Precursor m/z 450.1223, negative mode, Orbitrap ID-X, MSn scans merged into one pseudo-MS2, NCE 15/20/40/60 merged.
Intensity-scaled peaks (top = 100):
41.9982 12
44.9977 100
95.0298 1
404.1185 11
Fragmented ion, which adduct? [M+HCOO]-
Write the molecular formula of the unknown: C20H21ClFN3O3
SMILES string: COc1ccc(F)cc1C(=O)N1CCN(C(C(N)=O)c2ccc(Cl)cc2)CC1
